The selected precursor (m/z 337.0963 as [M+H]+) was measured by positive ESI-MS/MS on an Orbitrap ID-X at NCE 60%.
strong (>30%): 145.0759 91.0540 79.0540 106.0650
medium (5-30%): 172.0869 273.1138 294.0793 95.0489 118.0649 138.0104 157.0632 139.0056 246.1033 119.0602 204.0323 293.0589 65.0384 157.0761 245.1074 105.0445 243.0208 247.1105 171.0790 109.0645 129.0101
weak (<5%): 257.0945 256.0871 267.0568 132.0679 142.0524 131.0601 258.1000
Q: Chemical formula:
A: C17H13ClN6
Q: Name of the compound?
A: 5-[1-(4-chlorophenyl)-1H-pyrazol-4-yl]-1-(4-methylphenyl)-1H-tetraazole
Q: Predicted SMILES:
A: Clc1ccc(-n2cc(-c3nnnn3-c3ccc(C)cc3)cn2)cc1
